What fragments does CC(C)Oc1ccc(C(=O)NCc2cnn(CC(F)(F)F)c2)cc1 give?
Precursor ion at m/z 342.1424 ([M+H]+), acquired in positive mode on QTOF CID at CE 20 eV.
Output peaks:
121.0286; 14 / 150.0552; 2 / 151.0483; 11 / 163.0481; 29 / 163.0760; 100 / 192.1023; 10 / 342.1429; 6
CCS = 185.2
